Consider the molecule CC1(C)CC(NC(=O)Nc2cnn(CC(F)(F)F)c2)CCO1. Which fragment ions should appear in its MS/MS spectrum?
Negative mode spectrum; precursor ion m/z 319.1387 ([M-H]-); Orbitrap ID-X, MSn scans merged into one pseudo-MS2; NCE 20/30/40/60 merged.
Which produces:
50.003 <0.37>[C3N-] 67.030 <0.11>[C3H3N2-] 81.033 <0.26>[C3H3N3-]
97.021 <0.21> 124.032 <0.16>[C5H3FN3-] 144.038 <0.68>[C5H4F2N3-]
164.044 <1.00>[C5H5F3N3-] 319.138 <0.73>[C13H18F3N4O2-]
